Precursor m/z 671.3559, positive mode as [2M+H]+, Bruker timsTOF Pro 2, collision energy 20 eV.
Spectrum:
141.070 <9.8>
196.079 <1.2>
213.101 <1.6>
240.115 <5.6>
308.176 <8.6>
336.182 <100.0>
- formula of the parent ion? C38H43N10O2+
- Determine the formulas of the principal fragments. 336.182 C19H22N5O+; 141.070 C11H9+
- Formula: C19H21N5O
- What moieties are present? amide; benzene ring
- SMILES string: O=C(Cn1cnnn1)N(Cc1cccc2ccccc12)C1CCCC1
